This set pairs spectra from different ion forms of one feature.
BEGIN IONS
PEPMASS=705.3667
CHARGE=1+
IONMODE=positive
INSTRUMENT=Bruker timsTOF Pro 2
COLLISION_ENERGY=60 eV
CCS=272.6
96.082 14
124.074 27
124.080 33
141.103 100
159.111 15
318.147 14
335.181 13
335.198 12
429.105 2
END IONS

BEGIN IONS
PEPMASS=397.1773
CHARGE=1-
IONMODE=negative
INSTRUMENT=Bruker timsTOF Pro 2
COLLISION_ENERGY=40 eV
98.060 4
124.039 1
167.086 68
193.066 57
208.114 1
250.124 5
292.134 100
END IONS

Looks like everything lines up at 352.1797 from 705.3667 as [2M+H]+; 352.1791 from 397.1773 as [M+HCOO]- neutral.
formula	C21H24N2O3
fragments	from the [M+HCOO]- precursor, 292.134 C19H18NO2-; 250.124 C17H16NO-; 193.066 C14H9O-; 167.086 C13H11-; 98.060 C5H8NO-
smiles	NC(=O)CC1(O)CCCN(C(=O)Cc2ccc(-c3ccccc3)cc2)C1
